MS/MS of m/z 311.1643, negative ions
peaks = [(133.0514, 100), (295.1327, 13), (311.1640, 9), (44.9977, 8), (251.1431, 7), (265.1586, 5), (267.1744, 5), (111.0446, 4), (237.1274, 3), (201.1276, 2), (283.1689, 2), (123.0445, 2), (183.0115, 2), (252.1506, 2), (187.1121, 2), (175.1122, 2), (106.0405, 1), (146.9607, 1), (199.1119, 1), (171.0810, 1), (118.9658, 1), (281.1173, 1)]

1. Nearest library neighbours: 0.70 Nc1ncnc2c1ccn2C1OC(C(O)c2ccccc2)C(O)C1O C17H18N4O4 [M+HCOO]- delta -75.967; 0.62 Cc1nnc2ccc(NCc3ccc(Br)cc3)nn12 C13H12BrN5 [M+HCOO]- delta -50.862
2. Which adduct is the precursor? [M-H]-
3. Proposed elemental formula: C20H24O3
4. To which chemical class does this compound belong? Steroids and steroid derivatives / Oxosteroids
5. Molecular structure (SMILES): CC(C)c1ccc2c(c1O)CCC1C3=C(CCC21C)C(=O)OC3
6. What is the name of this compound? Triptophenolide
7. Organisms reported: Tripterygium wilfordii, Tripterygium hypoglaucum, Tripterygium regelii and others
8. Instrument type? Orbitrap ID-X
9. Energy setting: NCE 60%
